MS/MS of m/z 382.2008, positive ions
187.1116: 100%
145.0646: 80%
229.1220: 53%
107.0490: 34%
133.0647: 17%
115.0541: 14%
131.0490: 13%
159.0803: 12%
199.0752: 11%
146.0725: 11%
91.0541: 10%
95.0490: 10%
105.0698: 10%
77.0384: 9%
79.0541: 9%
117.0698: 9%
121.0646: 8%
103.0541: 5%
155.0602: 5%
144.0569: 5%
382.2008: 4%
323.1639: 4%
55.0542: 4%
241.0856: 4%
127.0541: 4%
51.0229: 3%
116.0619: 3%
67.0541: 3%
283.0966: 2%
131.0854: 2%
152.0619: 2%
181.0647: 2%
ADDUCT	[M+NH4]+
NEUTRAL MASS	364.1675
CANDIDATE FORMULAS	C15H28N2O6S (+0.5 ppm), C11H25ClN10S (-0.9 ppm), C18H25ClN4O2 (+1.0 ppm), C23H24O4 (-1.3 ppm), C16H29FN2O2S2 (+4.2 ppm); 36 CHNOPSFCl formulas within 5 ppm
FORMULA	C23H24O4
PRECURSOR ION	C23H28NO4+
FRAGMENTS	229.1220 C15H17O2+, 187.1116 C13H15O+, 159.0803 C11H11O+, 145.0646 C10H9O+, 133.0647 C9H9O+, 131.0490 C9H7O+, 115.0541 C9H7+, 107.0490 C7H7O+
CLASS	Benzenoids > Benzene and substituted derivatives > Diphenylmethanes
SMILES	CC(=O)Oc1ccc(C(=C2CCCCC2)c2ccc(OC(C)=O)cc2)cc1
NAME	cyclofenil
INSTRUMENT	Orbitrap ID-X, MSn scans merged into one pseudo-MS2
COLLISION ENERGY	NCE 20/30/40/60 merged
